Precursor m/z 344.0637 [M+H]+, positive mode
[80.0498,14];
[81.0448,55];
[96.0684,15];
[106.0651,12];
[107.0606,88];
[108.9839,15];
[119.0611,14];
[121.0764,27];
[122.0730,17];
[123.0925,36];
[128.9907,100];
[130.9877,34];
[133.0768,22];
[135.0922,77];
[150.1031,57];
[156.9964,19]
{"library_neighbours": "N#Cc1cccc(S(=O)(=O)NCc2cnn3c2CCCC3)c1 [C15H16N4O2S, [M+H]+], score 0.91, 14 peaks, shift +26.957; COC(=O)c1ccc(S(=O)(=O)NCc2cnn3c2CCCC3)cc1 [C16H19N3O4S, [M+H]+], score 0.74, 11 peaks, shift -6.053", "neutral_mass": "343.0558", "candidate_formulas": "C14H15ClFN3O2S (+2.0 ppm), C10H13F4N5S2 (+4.6 ppm), C14H17NO5S2 (+4.7 ppm), C11H16ClF6NS (-9.3 ppm); 103 CHNOPSFCl formulas within 10 ppm", "formula": "C14H15ClFN3O2S", "fragments": "150.1031 C8H12N3+; 135.0922 C8H11N2+; 128.9907 C6H3ClF+; 121.0764 C7H9N2+; 108.9839 C6H2Cl+; 107.0606 C6H7N2+; 96.0684 C5H8N2+; 81.0448 C4H5N2+", "smiles": "O=S(=O)(NCc1cnn2c1CCCC2)c1cc(F)ccc1Cl", "instrument": "Bruker timsTOF Pro 2", "collision_energy": "60 eV", "ccs": "175.5"}
